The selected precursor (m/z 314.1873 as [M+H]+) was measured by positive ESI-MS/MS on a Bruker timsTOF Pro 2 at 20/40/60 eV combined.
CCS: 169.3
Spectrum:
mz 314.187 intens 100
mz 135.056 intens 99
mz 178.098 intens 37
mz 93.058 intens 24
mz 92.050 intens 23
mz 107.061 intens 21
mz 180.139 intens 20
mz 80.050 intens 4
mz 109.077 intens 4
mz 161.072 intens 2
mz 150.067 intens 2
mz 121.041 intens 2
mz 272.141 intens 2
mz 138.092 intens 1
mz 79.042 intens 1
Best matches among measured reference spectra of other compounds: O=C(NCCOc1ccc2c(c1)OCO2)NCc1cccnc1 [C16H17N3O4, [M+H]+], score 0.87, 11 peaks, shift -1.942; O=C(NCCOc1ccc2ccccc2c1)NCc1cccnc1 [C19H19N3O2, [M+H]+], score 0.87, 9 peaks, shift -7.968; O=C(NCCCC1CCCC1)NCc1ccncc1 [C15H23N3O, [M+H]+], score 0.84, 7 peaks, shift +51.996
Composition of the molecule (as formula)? C18H23N3O2
Label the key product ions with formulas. 178.098 C9H12N3O+; 135.056 C7H7N2O+; 107.061 C6H7N2+; 93.058 C6H7N+; 92.050 C6H6N+
What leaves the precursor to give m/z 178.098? C9H12O
Compute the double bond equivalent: 9
Please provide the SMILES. CC(C)c1ccccc1OCCNC(=O)NCc1cccnc1
